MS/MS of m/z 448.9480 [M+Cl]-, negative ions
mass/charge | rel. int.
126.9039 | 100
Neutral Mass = 413.9787
Formula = C16H15IO3S
Smiles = COc1ccc(CC(=O)O)cc1SCc1ccccc1I
Instrument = Orbitrap ID-X
Collision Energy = NCE 15%
